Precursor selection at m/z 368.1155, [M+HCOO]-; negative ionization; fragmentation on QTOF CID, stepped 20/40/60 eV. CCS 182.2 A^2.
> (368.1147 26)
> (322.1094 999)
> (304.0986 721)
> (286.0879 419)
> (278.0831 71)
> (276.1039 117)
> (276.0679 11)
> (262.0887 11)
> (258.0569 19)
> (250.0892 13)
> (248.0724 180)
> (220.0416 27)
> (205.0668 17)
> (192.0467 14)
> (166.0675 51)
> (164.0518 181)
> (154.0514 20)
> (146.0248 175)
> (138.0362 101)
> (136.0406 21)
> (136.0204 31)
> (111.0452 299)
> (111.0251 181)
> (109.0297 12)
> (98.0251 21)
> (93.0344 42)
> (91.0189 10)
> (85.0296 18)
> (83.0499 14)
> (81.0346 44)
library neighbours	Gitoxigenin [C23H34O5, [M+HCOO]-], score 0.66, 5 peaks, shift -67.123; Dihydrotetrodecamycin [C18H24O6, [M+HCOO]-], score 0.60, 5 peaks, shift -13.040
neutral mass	323.1169
formula	C16H18FNO5
fragments	322.1094 C16H17FNO5-; 304.0986 C16H15FNO4-; 286.0879 C16H13FNO3-
neutral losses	CH2O2 (formic acid from the adduct) to 322.1094
smiles	O=C(NC1CCOc2c(F)cccc21)C1=CC(O)C(O)C(O)C1
name	(3R,4S,5R)-N-(8-fluoro-3,4-dihydro-2H-1-benzopyran-4-yl)-3,4,5-trihydroxycyclohex-1-ene-1-carboxamide
